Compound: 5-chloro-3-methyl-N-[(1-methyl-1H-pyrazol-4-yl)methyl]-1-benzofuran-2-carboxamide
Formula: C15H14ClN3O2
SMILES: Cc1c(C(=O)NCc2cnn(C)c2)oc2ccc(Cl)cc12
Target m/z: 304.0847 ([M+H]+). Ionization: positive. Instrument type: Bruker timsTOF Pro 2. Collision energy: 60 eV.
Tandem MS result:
[[95.0609, 100] C5H7N2+|[102.0469, 29] C8H6+|[137.0159, 29] C8H6Cl+|[101.0392, 25] C8H5+|[193.0058, 24] C10H6ClO2+|[165.0109, 9] C9H6ClO+|[149.0161, 6] C9H6Cl+|[114.0469, 3] C9H6+|[75.0237, 3]|[83.0615, 3] C4H7N2+|[68.0499, 3]]
